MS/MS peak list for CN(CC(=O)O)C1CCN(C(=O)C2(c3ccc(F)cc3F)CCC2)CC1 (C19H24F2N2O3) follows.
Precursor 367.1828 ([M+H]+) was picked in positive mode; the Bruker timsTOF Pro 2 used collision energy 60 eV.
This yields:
119.0294 [7] | 127.0358 [100] | 139.0359 [34] | 147.0611 [6] | 152.0439 [6] | 165.0520 [3] | 167.0677 [29]
CCS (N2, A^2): 182.1
